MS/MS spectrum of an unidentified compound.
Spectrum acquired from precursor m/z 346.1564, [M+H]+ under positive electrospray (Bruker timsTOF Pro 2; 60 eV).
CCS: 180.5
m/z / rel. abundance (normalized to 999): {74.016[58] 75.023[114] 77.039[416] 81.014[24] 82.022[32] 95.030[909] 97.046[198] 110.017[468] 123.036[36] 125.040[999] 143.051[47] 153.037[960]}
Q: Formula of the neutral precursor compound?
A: C18H20FN3O3
Q: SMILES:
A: N1(C(=O)c2ccc(F)c(OC)c2)CC2CCCC2(c2nnc(C)o2)C1
